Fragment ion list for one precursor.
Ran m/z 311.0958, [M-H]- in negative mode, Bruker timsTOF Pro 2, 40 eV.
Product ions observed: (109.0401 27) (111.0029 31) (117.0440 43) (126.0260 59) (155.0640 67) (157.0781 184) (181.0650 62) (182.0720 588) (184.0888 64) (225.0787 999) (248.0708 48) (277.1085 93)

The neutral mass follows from [M-H]- as 311.0958 + 1.0073 = 312.1031 Da.
formula_candidates=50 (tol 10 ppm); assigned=C16H16N4OS; error=-4.5 ppm; rdbe=11
So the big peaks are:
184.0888 C11H10N3-, loss of C5H5NOS
182.0720 C11H8N3-, loss of C5H7NOS
157.0781 C10H9N2-, loss of C6H6N2OS
126.0260 C5H6N2S-, loss of C11H9N2O
111.0029 C4H3N2S-, loss of C12H12N2O
Substructures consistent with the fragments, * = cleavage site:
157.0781 *c1cccn1Cc1ccncc1
126.0260 *Nc1ncc(CC)s1
111.0029 *Cc1cnc(N*)s1
This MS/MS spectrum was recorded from CCc1cnc(NC(=O)c2cccn2Cc2ccncc2)s1, which has the formula C16H16N4OS.
